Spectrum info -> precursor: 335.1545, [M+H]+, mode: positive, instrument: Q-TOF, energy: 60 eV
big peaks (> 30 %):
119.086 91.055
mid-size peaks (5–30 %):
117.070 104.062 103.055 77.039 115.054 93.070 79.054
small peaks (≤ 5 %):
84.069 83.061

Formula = C16H22N4O2S
Smiles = Cc1cccc(CN2CCN(S(=O)(=O)c3cc[nH]n3)CC2)c1C
